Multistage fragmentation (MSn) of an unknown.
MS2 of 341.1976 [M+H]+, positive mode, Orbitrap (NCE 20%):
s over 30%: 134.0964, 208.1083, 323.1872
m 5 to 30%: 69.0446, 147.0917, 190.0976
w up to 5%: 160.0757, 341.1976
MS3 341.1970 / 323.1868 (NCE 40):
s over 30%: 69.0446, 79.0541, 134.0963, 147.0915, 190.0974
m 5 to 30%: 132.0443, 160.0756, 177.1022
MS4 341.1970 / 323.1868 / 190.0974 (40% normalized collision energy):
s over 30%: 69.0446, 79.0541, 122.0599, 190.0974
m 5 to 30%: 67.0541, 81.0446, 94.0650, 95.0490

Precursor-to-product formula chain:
C19H25N4O2+, minus H2O gives C19H23N4O+, minus C9H11N gives C10H12N3O+
Question: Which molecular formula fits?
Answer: C19H24N4O2
Question: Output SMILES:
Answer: C1(O)CC(Cn2cccn2)CC1NC(=O)N1CCCc2ccccc21
